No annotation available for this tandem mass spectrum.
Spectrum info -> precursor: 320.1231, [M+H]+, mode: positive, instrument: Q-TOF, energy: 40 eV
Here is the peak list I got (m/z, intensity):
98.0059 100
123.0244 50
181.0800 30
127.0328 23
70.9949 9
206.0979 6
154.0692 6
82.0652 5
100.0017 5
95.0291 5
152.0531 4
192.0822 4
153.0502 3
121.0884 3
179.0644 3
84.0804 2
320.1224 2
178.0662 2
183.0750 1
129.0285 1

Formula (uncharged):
C16H18FN3OS
Degrees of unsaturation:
9
Structure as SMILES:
O=C(NC1CCN(Cc2cscn2)CC1)c1ccc(F)cc1
Title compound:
4-fluoro-N-{1-[(1,3-thiazol-4-yl)methyl]piperidin-4-yl}benzamide
